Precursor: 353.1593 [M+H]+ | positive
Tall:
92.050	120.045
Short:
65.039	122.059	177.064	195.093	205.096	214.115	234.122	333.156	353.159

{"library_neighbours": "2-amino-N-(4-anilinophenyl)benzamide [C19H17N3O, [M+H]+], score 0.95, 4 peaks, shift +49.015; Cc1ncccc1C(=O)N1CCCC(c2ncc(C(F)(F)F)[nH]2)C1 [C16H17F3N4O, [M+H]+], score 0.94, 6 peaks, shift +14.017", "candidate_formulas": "C17H19F3N4O (+2.6 ppm), C19H20N4O3 (-4.3 ppm), C16H29FO3S2 (-6.2 ppm), C12H20N10OS (-6.3 ppm), C14H28N2O4S2 (+8.4 ppm); 58 CHNOPSFCl formulas within 10 ppm", "formula": "C17H19F3N4O", "fragments": "214.115 C10H14F2N3+, 120.045 C7H6NO+, 92.050 C6H6N+", "smiles": "Cc1ncccc1C(=O)N1CCCC(c2nc(C(F)(F)F)cn2C)C1", "name": "2-methyl-3-{3-[1-methyl-4-(trifluoromethyl)-1H-imidazol-2-yl]piperidine-1-carbonyl}pyridine", "instrument": "Bruker timsTOF Pro 2", "collision_energy": "40 eV", "ccs": "173.7"}
